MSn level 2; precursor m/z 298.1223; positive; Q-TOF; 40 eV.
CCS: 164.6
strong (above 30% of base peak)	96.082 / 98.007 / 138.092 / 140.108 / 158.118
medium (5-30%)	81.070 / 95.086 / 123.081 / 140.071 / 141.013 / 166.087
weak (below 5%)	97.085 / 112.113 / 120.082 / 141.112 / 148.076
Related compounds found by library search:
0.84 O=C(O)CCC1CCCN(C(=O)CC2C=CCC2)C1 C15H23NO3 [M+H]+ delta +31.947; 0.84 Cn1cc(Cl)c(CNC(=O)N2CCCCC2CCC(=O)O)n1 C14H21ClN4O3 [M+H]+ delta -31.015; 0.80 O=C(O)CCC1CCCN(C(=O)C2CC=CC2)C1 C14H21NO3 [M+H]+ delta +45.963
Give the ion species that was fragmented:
[M+H]+
Formula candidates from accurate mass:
C13H19N3O3S (+1.0 ppm), C11H21F2N3S2 (+1.8 ppm), C11H21FNO5P (+3.0 ppm), C10H17F2N3O5 (+4.7 ppm), C9H18F2N5O2P (-5.4 ppm); 32 CHNOPSFCl formulas within 10 ppm
Chemical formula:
C13H19N3O3S
Q: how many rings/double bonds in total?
6
What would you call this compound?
3-(1-{[(1,3-thiazol-4-yl)methyl]carbamoyl}piperidin-3-yl)propanoic acid
2D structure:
C1CC(CCC(=O)O)CN(C(=O)NCc2cscn2)C1
